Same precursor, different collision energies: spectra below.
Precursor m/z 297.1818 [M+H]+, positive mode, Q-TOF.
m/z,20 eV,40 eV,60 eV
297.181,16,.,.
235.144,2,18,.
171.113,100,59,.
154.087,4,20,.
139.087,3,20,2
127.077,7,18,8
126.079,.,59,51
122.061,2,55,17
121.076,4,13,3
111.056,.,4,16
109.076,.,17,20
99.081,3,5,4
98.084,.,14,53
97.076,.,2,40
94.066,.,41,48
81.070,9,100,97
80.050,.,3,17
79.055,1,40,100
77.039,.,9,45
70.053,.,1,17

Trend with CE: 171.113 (C8H15N2O2+) dominant early, 79.055 (C6H7+) dominant late.
formula: C15H24N2O4
smiles: COCC1(c2noc(C3CCCOCC3)n2)CCOCC1
name: 3-[4-(methoxymethyl)oxan-4-yl]-5-(oxepan-4-yl)-1,2,4-oxadiazole
